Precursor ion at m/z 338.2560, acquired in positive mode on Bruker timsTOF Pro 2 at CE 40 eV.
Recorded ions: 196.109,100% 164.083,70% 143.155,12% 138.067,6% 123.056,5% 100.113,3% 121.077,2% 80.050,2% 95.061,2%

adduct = [M+H]+
formula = C17H31N5O2
smiles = COCCn1nc(C)c(NC(=O)N2CCN(C)CC2C(C)C)c1C
